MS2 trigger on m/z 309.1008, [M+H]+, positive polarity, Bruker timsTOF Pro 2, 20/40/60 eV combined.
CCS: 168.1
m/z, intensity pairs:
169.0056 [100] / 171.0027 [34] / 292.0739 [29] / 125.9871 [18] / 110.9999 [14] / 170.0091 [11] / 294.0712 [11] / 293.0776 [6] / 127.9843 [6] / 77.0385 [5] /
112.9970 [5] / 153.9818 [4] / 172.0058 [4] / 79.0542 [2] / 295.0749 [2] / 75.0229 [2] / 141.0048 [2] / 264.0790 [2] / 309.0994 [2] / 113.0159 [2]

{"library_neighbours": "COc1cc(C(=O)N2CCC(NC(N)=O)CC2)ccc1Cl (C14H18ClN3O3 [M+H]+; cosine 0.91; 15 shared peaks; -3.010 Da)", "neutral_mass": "308.0928", "formula": "C15H17ClN2O3", "fragments": "292.0739 C15H15ClNO3+; 169.0056 C8H6ClO2+; 125.9871 C6H3ClO+", "diagnostic_ions": "77.0385 = phenyl", "rdbe": "8", "smiles": "COc1cc(Cl)ccc1C(=O)N1C2CCC1(C(N)=O)CC2"}
